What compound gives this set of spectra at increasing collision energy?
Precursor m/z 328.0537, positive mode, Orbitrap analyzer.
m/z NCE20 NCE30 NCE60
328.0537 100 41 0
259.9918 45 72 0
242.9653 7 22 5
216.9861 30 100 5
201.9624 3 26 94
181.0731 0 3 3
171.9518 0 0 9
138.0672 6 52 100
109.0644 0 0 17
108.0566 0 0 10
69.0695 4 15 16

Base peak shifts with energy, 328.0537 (C14H19BrNO3+) first, then 138.0672 (C8H10O2+) at the top of the ramp.
1. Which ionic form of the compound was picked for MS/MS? [M+H]+
2. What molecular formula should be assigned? C14H18BrNO3
3. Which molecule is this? 4-bromo-N-cyclopentyl-3,5-dimethoxybenzamide
4. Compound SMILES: COc1cc(C(=O)NC2CCCC2)cc(OC)c1Br
